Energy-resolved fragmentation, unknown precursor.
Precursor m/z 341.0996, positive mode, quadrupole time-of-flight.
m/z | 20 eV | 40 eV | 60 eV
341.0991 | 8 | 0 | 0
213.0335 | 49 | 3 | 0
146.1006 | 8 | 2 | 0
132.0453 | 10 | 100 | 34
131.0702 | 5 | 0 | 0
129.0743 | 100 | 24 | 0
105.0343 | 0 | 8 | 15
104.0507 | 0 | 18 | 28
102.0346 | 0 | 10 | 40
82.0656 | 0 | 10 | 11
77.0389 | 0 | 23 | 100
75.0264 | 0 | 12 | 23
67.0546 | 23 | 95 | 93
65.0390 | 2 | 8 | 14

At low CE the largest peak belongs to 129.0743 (C7H13S+); by high CE, 77.0389 (C6H5+) is largest.
{"adduct": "[M+H]+", "fragments": "213.0335 C8H9N2O3S+, 132.0453 C8H6NO+, 129.0743 C7H13S+, 104.0507 C7H6N+, 102.0346 C7H4N+, 82.0656 C5H8N+, 77.0389 C6H5+, 75.0264 C3H7S+", "formula": "C15H20N2O3S2", "smiles": "c1ccc2onc(CS(=O)(=O)NC3CCC(SCC)C3)c2c1"}
